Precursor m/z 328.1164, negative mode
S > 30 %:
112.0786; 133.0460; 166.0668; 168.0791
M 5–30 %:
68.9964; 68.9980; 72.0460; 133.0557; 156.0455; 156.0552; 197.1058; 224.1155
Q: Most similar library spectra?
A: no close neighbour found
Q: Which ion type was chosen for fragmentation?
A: [M-H]-
Q: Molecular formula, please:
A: C16H18F3NO3
Q: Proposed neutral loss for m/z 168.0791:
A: C7H5F3N
Q: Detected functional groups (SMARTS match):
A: carboxylic acid, amide, benzene ring, trifluoromethyl
Q: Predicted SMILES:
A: CC(C(=O)O)C(=O)NC1CCCC1c1ccccc1C(F)(F)F
Q: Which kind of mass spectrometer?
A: Bruker timsTOF Pro 2
Q: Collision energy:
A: 60 eV
Q: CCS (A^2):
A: 170.7
